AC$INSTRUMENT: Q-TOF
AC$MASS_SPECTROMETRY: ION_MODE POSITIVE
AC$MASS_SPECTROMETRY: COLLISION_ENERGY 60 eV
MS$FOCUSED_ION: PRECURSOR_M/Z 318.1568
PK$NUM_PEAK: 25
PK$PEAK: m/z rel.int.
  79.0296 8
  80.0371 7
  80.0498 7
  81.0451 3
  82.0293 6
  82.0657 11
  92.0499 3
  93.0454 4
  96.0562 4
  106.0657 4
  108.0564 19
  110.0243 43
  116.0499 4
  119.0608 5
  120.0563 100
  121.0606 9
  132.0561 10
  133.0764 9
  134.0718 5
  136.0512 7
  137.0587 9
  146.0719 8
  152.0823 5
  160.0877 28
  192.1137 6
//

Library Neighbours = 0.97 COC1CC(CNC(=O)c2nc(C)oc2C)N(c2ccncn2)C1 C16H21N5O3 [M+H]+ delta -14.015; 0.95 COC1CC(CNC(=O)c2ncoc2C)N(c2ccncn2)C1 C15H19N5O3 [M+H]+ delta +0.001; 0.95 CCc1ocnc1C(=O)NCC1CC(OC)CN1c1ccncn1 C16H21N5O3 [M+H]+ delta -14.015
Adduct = [M+H]+
Neutral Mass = 317.1488
Formula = C15H19N5O3
Fragments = 160.0877 C9H10N3+, 120.0563 C6H6N3+, 110.0243 C5H4NO2+
Rdbe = 9
Groups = amide; methoxy; pyrrolidine; pyrimidine
Smiles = COC1CC(CNC(=O)c2coc(C)n2)N(c2ccncn2)C1
